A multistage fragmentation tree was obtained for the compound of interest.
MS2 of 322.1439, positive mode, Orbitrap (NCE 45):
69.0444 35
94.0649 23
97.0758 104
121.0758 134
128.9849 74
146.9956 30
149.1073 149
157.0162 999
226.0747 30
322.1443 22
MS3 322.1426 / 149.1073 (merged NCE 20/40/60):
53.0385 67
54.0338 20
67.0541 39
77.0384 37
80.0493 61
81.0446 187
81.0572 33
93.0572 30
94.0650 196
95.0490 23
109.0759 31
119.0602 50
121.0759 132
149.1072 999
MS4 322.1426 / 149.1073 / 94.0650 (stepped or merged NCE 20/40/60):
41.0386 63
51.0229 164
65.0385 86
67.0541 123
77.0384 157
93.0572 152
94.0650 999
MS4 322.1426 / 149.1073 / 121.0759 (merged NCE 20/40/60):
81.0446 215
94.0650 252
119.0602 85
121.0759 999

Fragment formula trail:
C15H21ClN5O+, minus C6H8ClN3O gives C9H13N2+, minus C3H5N gives C6H8N+
C15H21ClN5O+, minus C6H8ClN3O gives C9H13N2+, minus C2H4 gives C7H9N2+
Adduct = [M+H]+
Formula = C15H20ClN5O
Smiles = CCn1nccc1C1CCCN1C(=O)c1c(Cl)cnn1CC
Name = 5-[1-(4-CHLORO-1-ETHYL-1H-PYRAZOLE-5-CARBONYL)PYRROLIDIN-2-YL]-1-ETHYL-1H-PYRAZOLE
